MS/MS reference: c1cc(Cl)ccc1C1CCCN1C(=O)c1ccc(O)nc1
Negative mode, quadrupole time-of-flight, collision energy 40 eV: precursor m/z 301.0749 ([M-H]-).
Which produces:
strong (>30%): 93.022 94.030 121.017 122.025 301.076
medium (5-30%): 119.025 133.041 137.036 149.036
weak (<5%): 119.029 121.052 135.019 161.036 265.099
